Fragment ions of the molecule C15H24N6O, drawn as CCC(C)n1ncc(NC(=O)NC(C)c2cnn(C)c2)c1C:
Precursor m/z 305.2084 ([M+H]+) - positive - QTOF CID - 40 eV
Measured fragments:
major (30-100%) | 109.0766,124.0511
moderate (5-30%) | 81.0456
minor (0-5%) | 83.0612,141.0776,152.0825
